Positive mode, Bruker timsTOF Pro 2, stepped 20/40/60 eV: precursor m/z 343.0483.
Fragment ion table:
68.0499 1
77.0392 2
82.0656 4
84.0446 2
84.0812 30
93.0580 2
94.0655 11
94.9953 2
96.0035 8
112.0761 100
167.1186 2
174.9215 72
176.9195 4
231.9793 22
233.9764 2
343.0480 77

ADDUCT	[M+H]+
FORMULA	C14H19BrN2OS
SMILES	Brc1cc(CN(C(=O)C2CCNCC2)C2CC2)cs1
